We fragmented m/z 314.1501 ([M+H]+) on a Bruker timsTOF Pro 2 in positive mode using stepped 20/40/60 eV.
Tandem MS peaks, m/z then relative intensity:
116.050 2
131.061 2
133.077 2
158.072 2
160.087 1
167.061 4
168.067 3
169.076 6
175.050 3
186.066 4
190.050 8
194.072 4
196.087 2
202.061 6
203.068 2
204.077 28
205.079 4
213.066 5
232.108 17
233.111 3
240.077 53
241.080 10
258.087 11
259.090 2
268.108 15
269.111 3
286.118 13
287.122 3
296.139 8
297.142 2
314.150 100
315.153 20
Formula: C17H19N3O3
Smiles: CCOC(=O)c1ccc(-n2ccnc2)c(NC(=O)C2CCC2)c1
